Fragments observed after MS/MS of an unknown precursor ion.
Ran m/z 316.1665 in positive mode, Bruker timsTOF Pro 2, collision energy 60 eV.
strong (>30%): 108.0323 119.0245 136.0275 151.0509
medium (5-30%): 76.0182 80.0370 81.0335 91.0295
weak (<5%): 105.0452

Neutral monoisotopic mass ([M+H]+): 316.1665 - 1.0073 = 315.1592 Da
How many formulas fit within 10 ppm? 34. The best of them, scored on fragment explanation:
C14H22FN3O4 -0.7 ppm, 79%
C17H21N3O3 +3.0 ppm, 100%
C11H22N7O2P +6.2 ppm, 100%
C14H25N3O3S -7.7 ppm, 79%
C10H18FN9O2 +7.9 ppm, 100%
Rather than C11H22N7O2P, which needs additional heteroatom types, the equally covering C17H21N3O3 is selected (+3.0 ppm, RDBE 9).
Reading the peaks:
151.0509 C7H7N2O2+, loss of C10H15NO
136.0275 C6H4N2O2+, loss of C11H18NO
119.0245 C6H3N2O+, loss of C11H19NO2
108.0323 C5H4N2O+, loss of C12H18NO2
91.0295 C5H3N2+, loss of C12H19NO3
81.0335 C5H5O+, loss of C12H17N3O2
80.0370 C4H4N2+, loss of C13H18NO3
Fragment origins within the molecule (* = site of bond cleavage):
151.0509 *C(=O)Nc1ccc(OC)nc1
136.0275 *Oc1ccc(NC(*)=O)cn1
119.0245 *C(=O)Nc1ccc(*)nc1
108.0323 *Nc1ccc(O*)nc1
It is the C17H21N3O3 compound drawn as COc1ccc(NC(=O)N(Cc2ccco2)C2CCCC2)cn1.
